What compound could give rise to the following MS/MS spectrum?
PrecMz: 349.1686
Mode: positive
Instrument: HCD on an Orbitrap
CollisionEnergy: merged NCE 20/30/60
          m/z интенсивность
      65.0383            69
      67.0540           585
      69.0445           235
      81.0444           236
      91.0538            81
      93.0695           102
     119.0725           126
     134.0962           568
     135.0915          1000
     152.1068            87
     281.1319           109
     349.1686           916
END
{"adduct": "[M+H]+", "formula": "C17H24N4O2S", "groups": "aniline nitrogen, sulfonamide, benzene ring, pyrazole", "smiles": "Cc1ccc(S(=O)(=O)NC2CC(Cn3cccn3)C2)cc1N(C)C"}
